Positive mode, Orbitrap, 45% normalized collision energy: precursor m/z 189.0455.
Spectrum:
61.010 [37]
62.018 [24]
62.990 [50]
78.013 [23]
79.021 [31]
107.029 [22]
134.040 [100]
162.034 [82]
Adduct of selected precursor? [M+H-H2O]+
Which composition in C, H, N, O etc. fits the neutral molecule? C10H7FN2O2
Write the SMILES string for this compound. Fc1ccc(-c2[nH]ncc2C(=O)O)cc1
